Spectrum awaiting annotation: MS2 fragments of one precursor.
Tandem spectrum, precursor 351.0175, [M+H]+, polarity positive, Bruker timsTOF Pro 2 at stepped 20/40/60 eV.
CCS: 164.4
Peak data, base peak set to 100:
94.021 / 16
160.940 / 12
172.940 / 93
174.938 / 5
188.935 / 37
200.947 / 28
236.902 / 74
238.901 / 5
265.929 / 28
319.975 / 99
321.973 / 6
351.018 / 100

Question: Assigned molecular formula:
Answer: C12H16BrFN2O2S
Question: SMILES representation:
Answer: CNC1CCCN(S(=O)(=O)c2ccc(F)cc2Br)C1
